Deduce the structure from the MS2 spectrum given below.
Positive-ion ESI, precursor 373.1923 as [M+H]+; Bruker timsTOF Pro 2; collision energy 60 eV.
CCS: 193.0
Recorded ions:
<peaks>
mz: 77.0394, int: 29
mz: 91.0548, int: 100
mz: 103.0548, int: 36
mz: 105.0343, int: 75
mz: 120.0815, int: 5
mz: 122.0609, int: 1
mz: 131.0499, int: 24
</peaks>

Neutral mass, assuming [M+H]+: 373.1923 - 1.0073 = 372.1850 Da.
Elemental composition C24H24N2O2 (+3.3 ppm, RDBE 14), picked from 70 formulas within 10 ppm.
Fragment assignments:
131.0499 C9H7O+, loss of C15H18N2O
120.0815 C8H10N+, loss of C16H15NO2
105.0343 C7H5O+, loss of C17H20N2O; benzoyl
103.0548 C8H7+, loss of C16H18N2O2
91.0548 C7H7+, loss of C17H18N2O2; benzyl/tropylium
77.0394 C6H5+, loss of C18H20N2O2; phenyl
The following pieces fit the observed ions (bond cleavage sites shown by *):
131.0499 *C(=O)CC(*)c1ccccc1
120.0815 *N(C)Cc1ccccc1
105.0343 *C(=O)c1ccccc1
103.0548 *CC(*)c1ccccc1
Compound: N-benzyl-N-methyl-3-phenyl-3-(phenylformamido)propanamide. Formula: C24H24N2O2. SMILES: CN(Cc1ccccc1)C(=O)CC(NC(=O)c1ccccc1)c1ccccc1.
Alternative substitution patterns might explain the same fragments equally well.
